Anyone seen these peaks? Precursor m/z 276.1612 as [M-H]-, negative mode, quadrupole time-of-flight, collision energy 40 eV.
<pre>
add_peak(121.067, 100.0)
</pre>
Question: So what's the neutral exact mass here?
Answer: 277.1678
Question: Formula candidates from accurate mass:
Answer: C13H24FNO4 (-1.7 ppm), C16H23NO3 (+2.5 ppm), C10H24N5O2P (+6.2 ppm), C14H20FN5 (-6.5 ppm), C13H27NO3S (-9.7 ppm); 9 CHNOPSFCl formulas within 10 ppm
Question: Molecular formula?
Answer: C16H23NO3
Question: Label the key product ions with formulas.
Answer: 121.067 C8H9O-
Question: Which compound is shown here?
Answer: 3-[4-(2,6-dimethylphenoxy)piperidin-1-yl]propanoic acid
Question: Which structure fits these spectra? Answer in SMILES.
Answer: Cc1cccc(C)c1OC1CCN(CCC(=O)O)CC1
